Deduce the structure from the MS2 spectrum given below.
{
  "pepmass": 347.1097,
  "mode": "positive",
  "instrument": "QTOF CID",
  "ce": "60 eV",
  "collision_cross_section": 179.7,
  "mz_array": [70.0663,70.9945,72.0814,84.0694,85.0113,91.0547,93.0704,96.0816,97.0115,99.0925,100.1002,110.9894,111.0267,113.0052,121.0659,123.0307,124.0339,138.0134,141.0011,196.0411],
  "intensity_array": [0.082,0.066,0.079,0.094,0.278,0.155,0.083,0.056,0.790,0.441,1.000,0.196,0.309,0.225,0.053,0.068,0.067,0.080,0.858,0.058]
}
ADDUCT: [M+H]+
NEUTRAL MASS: 346.1021
PRECURSOR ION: C14H23N2O4S2+
FRAGMENTS: 100.1002 C5H12N2+; 99.0925 C5H11N2+; 85.0113 C4H5S+
FORMULA: C14H22N2O4S2
RDBE: 5
GROUPS: carboxylic acid; tertiary amine; sulfonamide; piperazine; thiophene
SMILES: CN1CCN(S(=O)(=O)c2cc(C(=O)O)sc2C(C)(C)C)CC1
